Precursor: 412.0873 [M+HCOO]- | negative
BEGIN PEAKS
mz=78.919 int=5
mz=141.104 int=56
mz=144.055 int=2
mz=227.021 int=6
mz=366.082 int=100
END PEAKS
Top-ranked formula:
C16H22BrN3O2
Elemental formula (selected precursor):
C17H23BrN3O4-
Fragment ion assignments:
366.082 C16H21BrN3O2-; 227.021 C9H12BrN2-; 141.104 C7H13N2O-; 78.919 Br-
Substructures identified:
amide; urea; benzene ring; aryl bromide
Annotation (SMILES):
C(=O)(NCc1cc(C)ccc1Br)N1CCCN(C(C)=O)CC1
What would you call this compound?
4-acetyl-N-[(2-bromo-5-methylphenyl)methyl]-1,4-diazepane-1-carboxamide
Instrument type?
Bruker timsTOF Pro 2
Collision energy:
stepped 20/40 eV
Collision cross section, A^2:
188.4
